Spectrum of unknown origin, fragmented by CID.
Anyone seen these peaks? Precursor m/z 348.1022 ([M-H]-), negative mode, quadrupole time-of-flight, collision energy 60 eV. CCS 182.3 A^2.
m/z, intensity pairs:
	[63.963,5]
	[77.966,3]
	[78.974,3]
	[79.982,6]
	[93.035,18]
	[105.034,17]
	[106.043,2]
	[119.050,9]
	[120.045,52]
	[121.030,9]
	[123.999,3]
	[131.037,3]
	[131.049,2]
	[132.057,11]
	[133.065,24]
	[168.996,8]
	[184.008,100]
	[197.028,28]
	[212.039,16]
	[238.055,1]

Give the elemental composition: C16H19N3O4S
Which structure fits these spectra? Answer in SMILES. O=S(=O)(NC1CC(O)C1n1cccn1)c1ccc2c(c1)CCCO2
